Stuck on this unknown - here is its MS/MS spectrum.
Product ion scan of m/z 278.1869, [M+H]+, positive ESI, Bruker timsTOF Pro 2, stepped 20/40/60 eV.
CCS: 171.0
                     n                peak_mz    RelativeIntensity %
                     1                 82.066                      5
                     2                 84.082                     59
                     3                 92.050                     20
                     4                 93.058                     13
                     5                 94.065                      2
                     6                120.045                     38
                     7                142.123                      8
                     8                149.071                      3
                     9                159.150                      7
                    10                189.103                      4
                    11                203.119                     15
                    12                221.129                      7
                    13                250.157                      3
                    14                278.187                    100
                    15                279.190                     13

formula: C15H23N3O2
smiles: CC1C(N(C)CCO)CCN1C(=O)Cc1cccnc1
